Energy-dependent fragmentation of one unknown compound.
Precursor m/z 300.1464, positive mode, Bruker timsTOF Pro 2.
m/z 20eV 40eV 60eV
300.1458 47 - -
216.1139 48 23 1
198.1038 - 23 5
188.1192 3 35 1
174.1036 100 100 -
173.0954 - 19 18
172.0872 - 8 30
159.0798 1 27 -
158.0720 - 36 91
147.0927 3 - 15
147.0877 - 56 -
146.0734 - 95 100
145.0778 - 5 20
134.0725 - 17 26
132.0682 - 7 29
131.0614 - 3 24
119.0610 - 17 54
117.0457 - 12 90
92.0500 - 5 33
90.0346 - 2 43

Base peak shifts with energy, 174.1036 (C10H12N3+) first, then 146.0734 (C8H8N3+) at the top of the ramp.
adduct: [M+H]+
fragments: 216.1139 C12H14N3O+; 198.1038 C12H12N3+; 188.1192 C11H14N3+; 174.1036 C10H12N3+; 172.0872 C10H10N3+; 158.0720 C9H8N3+; 147.0927 C9H11N2+; 146.0734 C8H8N3+
formula: C15H17N5O2
smiles: Cc1ccc(C#N)c(N2CC(C)OC(c3nnc(C)o3)C2)n1
name: 6-methyl-2-[(2R,6R)-2-methyl-6-(5-methyl-1,3,4-oxadiazol-2-yl)morpholin-4-yl]pyridine-3-carbonitrile
